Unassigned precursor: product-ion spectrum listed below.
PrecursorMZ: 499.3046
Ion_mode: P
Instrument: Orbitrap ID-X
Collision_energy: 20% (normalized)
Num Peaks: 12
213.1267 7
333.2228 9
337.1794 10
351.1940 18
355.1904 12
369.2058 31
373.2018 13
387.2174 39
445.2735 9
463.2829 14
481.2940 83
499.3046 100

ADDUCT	[M+H-H2O]+
NEUTRAL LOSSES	H2O (water) to 481.2940; H4O2 (two waters) to 463.2829
FORMULA	C30H44O7
CLASS	Prenol lipids
NP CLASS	Terpenoids / Triterpenoids / Lanostane, Tirucallane and Euphane triterpenoids
GROUPS	carboxylic acid, ketone, alcohol, steroid-type tetracycle
SMILES	C(C)(CC(=O)CC(C)C(=O)O)C1CC(=O)C2(C)C3=C(C(=O)CC12C)C1(C)CCC(O)C(C)(C)C1CC3O
NAME	Ganoderic acid B
